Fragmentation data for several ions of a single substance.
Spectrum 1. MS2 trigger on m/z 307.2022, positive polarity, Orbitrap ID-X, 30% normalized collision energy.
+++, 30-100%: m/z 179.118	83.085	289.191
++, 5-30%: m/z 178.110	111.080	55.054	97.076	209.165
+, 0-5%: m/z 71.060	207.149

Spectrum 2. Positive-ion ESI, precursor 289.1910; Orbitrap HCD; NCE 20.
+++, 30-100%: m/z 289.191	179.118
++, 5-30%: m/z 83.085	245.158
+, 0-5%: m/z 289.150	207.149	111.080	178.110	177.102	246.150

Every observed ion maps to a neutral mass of 306.1949 from 307.2022 as [M+H]+, 306.1943 from 289.1910 as [M+H-H2O]+.
1. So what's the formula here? C17H26N2O3
2. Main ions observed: from the [M+H]+ precursor, 289.191 C17H25N2O2+, 179.118 C10H15N2O+, 178.110 C10H14N2O+, 111.080 C7H11O+, 83.085 C6H11+
3. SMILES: O=C(C1CCCCC1)N1CCN(CC(O)c2ccco2)CC1
